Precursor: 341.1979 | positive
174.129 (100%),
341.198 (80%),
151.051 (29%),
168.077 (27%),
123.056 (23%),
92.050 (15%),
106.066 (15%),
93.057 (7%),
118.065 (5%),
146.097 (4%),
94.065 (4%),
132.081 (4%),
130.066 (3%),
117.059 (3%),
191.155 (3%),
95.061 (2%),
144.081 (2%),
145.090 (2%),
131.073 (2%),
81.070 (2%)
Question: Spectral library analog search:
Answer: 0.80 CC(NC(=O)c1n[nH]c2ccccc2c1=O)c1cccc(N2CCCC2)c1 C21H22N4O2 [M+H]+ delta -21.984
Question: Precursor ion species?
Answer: [M+H]+
Question: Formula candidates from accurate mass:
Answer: C11H26ClFN8O (+1.2 ppm), C10H26FN8O2P (+1.7 ppm), C19H24N4O2 (+2.1 ppm), C15H29FO7 (+2.6 ppm), C18H29ClN2O2 (-3.3 ppm); 39 CHNOPSFCl formulas within 10 ppm
Question: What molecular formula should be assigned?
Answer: C19H24N4O2
Question: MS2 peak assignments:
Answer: 174.129 C12H16N+; 168.077 C7H10N3O2+; 151.051 C7H7N2O2+; 123.056 C6H7N2O+; 92.050 C6H6N+
Question: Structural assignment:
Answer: C1CCCCC1C(NC(=O)c1nc(C)c(C)[nH]c1=O)c1cccnc1
Question: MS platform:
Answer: Bruker timsTOF Pro 2
Question: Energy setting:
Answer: 20/40/60 eV combined
Question: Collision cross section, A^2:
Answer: 193.4
